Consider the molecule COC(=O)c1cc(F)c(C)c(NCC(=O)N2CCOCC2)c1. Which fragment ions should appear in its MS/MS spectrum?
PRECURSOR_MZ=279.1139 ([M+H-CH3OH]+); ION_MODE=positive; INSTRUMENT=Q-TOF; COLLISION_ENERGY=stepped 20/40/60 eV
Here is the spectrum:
83.0290 20
88.0748 3 C4H10NO+
100.0757 12 C5H10NO+
109.0453 40 C7H6F+
134.0405 11 C8H5FN+
136.0561 12 C8H7FN+
137.0401 5 C8H6FO+
138.0713 4 C8H9FN+
164.0509 100 C9H7FNO+
166.0665 28 C9H9FNO+
251.1197 32 C13H16FN2O2+
279.1135 5 C14H16FN2O3+
CCS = 161.6
